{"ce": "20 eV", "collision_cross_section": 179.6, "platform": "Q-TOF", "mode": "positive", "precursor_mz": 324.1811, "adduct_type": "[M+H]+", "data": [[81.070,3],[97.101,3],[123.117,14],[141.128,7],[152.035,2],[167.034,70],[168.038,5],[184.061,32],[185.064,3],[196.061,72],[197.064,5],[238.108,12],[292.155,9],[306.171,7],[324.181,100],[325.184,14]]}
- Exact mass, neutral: 323.1733
- Which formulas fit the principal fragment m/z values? 196.061 C9H10NO4+; 184.061 C8H10NO4+; 167.034 C8H7O4+
- What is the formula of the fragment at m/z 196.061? C9H10NO4+
- m/z 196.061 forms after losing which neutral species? C8H16O
- Empirical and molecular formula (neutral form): C17H25NO5
- Substructure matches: ester; amide; methoxy; furan
- Molecular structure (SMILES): COC(=O)c1oc(C(=O)NCC(C)(C)C2CCOCC2)cc1C
